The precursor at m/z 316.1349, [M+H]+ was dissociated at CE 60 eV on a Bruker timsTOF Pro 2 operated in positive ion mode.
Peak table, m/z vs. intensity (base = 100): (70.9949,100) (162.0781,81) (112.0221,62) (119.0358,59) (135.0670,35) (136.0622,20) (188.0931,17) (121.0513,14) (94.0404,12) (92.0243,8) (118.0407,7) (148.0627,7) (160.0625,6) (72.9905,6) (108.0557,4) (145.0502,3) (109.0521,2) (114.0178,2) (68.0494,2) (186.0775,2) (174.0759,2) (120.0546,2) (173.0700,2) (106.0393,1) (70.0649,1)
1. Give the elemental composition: C14H17N7S
2. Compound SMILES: Cc1nc(CN2CCN(c3ncnc4nc[nH]c34)CC2)cs1
3. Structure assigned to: 6-{4-[(2-methyl-1,3-thiazol-4-yl)methyl]piperazin-1-yl}-7H-purine
